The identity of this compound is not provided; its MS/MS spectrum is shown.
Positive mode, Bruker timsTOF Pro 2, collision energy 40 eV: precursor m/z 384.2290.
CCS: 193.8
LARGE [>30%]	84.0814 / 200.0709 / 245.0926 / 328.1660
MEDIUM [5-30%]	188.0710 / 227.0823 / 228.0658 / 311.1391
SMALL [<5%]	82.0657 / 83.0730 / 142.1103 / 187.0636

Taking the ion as [M+H]+, the neutral mass is 384.2290 - 1.0073 = 383.2217 Da.
10 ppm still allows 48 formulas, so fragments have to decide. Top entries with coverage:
C14H31ClFN7O2 +1.4 ppm, 61%
C13H31FN7O3P +1.9 ppm, 61%
C22H29N3O3 +2.2 ppm, 78%
C20H31F2N3S +2.7 ppm, 59%
C12H27F2N9O3 +3.2 ppm, 63%
Best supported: C22H29N3O3, mass error +2.2 ppm, RDBE 10.
Consistent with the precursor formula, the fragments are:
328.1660 C18H22N3O3+, loss of butene (C4H8)
245.0926 C13H13N2O3+, loss of C9H17N
228.0658 C13H10NO3+, loss of C9H20N2
200.0709 C12H10NO2+, loss of C10H20N2O
84.0814 C5H10N+, loss of C17H20N2O3; tetrahydropyridinium (piperidine type)
Proposed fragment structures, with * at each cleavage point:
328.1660 *N1CCC(NC(=O)COc2ccc(Oc3ccccn3)cc2)CC1
245.0926 *NC(=O)COc1ccc(Oc2ccccn2)cc1
228.0658 *C(=O)COc1ccc(Oc2ccccn2)cc1
200.0709 *COc1ccc(Oc2ccccn2)cc1
Everything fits N-(1-tert-butylpiperidin-4-yl)-2-[4-(pyridin-2-yloxy)phenoxy]acetamide, C22H29N3O3, SMILES CC(C)(C)N1CCC(NC(=O)COc2ccc(Oc3ccccn3)cc2)CC1.
